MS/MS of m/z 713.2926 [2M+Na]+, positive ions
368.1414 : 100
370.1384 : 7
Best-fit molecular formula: C18H23N3O2S. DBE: 9. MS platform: Bruker timsTOF Pro 2. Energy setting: 20 eV. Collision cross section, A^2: 254.2.
